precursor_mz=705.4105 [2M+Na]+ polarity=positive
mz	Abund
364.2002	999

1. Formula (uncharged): C20H27N3O2
2. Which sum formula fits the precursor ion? C40H54N6NaO4+
3. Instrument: Bruker timsTOF Pro 2
4. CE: 60 eV
5. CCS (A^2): 283.5
